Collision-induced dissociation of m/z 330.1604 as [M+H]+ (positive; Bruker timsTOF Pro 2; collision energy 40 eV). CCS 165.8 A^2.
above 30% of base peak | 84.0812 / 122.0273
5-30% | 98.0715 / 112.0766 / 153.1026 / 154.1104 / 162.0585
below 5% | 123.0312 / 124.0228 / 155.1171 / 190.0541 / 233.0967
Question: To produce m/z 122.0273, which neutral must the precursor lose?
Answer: C10H16N4O
Question: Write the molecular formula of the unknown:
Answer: C13H23N5O3S
Question: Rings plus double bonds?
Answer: 5
Question: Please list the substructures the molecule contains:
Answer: amide; sulfonamide; piperidine
Question: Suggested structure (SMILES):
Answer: n1c(C)nn(C2CCCN(C(=O)CN(C)S(C)(=O)=O)C2)c1C
Question: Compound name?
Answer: N-{2-[3-(3,5-dimethyl-1H-1,2,4-triazol-1-yl)piperidin-1-yl]-2-oxoethyl}-N-methylmethanesulfonamide
